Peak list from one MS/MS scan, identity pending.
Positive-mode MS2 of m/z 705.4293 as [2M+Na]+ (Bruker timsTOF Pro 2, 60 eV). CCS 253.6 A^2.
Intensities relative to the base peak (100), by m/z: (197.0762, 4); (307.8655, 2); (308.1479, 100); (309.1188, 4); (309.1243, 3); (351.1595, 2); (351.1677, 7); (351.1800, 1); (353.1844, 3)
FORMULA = C18H31NO5
GROUPS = ester; amide; pyrrolidine
SMILES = CC(OCC1CCCO1)C(=O)N1CCCC1(C)C(=O)OC(C)(C)C
